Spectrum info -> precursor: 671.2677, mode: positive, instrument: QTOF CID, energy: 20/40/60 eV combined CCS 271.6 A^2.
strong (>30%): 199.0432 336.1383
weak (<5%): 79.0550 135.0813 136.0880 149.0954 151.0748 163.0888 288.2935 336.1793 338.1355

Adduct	[2M+H]+
Formula	C16H21N3O3S
Smiles	CCOc1ccc(S(=O)(=O)N2Cc3c[nH]nc3C(C)C2)cc1C
Name	5-(4-ethoxy-3-methylbenzenesulfonyl)-7-methyl-2H,4H,5H,6H,7H-pyrazolo[4,3-c]pyridine
